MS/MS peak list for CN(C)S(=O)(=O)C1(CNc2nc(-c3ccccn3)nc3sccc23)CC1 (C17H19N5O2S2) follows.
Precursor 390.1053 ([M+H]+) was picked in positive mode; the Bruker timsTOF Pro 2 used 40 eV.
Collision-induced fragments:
Dominant (over 30%): [390.1054 [C17H20N5O2S2+] / 281.0861 [C15H13N4S+] / 265.0671 / 241.0548 [C12H9N4S+]]
Intermediate (5 to 30%): [345.0471 [C15H13N4O2S2+] / 283.0863 / 267.0693 [C14H11N4S+] / 264.0596 [C15H10N3S+] / 253.0563 [C10H13N4S2+] / 240.0591 / 229.0546 [C11H9N4S+] / 228.0484 / 212.0283 [C11H6N3S+] / 204.0600 [C10H10N3S+] / 98.0964]
Minor (up to 5%): [254.0687]
CCS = 184.6
